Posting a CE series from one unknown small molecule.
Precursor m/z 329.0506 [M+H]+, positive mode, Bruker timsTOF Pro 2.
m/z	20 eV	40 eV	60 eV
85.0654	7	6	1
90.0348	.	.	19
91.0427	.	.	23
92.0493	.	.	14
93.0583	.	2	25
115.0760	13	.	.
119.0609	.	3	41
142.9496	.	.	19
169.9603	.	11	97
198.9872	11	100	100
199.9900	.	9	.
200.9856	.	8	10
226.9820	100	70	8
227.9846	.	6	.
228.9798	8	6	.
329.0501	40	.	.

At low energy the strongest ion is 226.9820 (C8H8BrN2O+), but at high energy 198.9872 (C7H8BrN2+) outgrows it.
{"formula": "C13H17BrN2O3", "smiles": "Cc1ccnc(NC(=O)COCC2CCCO2)c1Br", "name": "N-(3-bromo-4-methylpyridin-2-yl)-2-[(oxolan-2-yl)methoxy]acetamide"}
